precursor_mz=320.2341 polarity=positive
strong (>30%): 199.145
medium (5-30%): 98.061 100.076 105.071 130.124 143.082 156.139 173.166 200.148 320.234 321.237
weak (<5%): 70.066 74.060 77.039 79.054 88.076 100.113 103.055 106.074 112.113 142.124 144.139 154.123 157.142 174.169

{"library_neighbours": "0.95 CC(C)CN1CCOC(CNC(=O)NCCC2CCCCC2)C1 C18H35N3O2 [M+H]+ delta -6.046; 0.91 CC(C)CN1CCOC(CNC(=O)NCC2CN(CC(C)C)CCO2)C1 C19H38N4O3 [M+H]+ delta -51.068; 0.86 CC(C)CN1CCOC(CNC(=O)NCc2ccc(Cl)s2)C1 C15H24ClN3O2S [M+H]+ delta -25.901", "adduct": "[M+H]+", "formula": "C18H29N3O2", "fragments": "199.145 C10H19N2O2+; 173.166 C9H21N2O+; 156.139 C9H18NO+; 143.082 C6H11N2O2+; 130.124 C7H16NO+; 105.071 C8H9+; 100.076 C5H10NO+; 98.061 C5H8NO+", "diagnostic_ions": "100.076 = methylene-morpholinium", "groups": "tertiary amine; urea; benzene ring; morpholine", "smiles": "CC(C)CN1CCOC(CNC(=O)NCCc2ccccc2)C1", "instrument": "Bruker timsTOF Pro 2", "collision_energy": "20/40/60 eV combined", "ccs": "177.0"}
